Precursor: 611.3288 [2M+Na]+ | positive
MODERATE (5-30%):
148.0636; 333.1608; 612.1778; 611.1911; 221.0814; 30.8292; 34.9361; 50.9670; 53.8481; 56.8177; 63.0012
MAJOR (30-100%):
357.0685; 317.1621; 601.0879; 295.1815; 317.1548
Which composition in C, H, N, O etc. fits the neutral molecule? C14H22N4O3
Identify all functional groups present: amide; methoxy; pyrrolidine; pyrazole
SMILES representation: CNC(=O)C1(COC)CCCN1C(=O)Cc1cc(C)[nH]n1
What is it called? 2-(methoxymethyl)-N-methyl-1-[2-(5-methyl-1H-pyrazol-3-yl)acetyl]pyrrolidine-2-carboxamide
Instrument: Bruker timsTOF Pro 2
Energy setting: 20 eV
Collision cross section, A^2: 232.1
